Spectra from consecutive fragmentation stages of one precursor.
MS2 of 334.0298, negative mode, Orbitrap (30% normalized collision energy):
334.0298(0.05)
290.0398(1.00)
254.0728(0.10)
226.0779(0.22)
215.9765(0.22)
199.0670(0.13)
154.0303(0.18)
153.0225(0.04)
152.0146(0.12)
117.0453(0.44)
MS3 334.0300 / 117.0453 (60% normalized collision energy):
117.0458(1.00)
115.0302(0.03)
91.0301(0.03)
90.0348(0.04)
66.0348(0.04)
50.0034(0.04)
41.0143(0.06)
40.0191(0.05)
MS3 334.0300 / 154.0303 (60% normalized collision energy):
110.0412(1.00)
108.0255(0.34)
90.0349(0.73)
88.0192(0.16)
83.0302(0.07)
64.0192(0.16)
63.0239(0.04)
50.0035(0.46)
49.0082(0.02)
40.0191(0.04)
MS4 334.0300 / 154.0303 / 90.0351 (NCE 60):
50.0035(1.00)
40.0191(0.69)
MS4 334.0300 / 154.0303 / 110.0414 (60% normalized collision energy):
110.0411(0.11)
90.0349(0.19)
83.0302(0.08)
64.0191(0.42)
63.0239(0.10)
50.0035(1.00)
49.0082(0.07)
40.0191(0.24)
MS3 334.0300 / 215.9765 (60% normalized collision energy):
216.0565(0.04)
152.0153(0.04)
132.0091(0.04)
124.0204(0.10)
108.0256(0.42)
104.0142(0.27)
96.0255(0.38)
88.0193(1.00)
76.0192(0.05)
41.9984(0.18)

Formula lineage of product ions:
C14H9FN3O4S-, minus C7H4FNO4S gives C7H5N2-
ADDUCT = [M-H]-
FORMULA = C14H10FN3O4S
SMILES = O=C(O)c1cc(F)ccc1NS(=O)(=O)c1c[nH]c2ncccc12
